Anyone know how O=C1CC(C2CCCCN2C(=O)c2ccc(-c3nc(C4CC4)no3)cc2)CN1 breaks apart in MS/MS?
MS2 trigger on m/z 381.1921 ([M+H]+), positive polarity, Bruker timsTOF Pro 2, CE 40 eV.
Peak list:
• 103.0185   2.2
• 104.0261   20.2
• 132.0213   23.3
• 140.0500   2.1
• 185.0714   2.3
• 213.0663   100.0
• 254.1417   2.3
• 363.1812   2.7
CCS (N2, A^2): 201.4
